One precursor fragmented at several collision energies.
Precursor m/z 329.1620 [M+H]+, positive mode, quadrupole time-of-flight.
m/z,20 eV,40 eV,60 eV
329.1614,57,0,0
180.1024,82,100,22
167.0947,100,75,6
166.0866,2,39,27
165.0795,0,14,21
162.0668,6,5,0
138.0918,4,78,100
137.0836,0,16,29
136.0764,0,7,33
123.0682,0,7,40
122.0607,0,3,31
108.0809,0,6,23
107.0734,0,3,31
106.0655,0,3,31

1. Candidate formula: C17H20N4O3
2. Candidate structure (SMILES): COc1cc(OC)cc(N(C)Cc2cc(-c3cnn(C)c3)no2)c1
3. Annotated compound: 3,5-dimethoxy-N-methyl-N-{[3-(1-methyl-1H-pyrazol-4-yl)-1,2-oxazol-5-yl]methyl}aniline
